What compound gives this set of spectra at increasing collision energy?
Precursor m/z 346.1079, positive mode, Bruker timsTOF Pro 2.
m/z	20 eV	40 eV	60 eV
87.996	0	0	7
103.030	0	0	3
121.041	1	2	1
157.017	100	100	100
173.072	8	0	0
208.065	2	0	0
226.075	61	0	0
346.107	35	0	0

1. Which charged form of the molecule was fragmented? [M+H]+
2. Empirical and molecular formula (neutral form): C16H16ClN5O2
3. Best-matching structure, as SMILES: C1CC(Oc2ccc(C#N)cn2)CN1C(=O)c1nn(C)c(C)c1Cl
